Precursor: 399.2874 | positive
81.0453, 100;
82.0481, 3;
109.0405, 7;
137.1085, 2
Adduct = [M+H]+
Neutral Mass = 398.2794
Formula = C22H34N6O
Fragments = 109.0405 C5H5N2O+, 81.0453 C4H5N2+
Name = 1-[(1-tert-butyl-1H-pyrazol-4-yl)methyl]-4-(1-cyclopentyl-5-methyl-1H-pyrazole-4-carbonyl)piperazine
Smiles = Cc1c(C(=O)N2CCN(Cc3cnn(C(C)(C)C)c3)CC2)cnn1C1CCCC1
Instrument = Bruker timsTOF Pro 2
Collision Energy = 60 eV
Ccs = 215.9
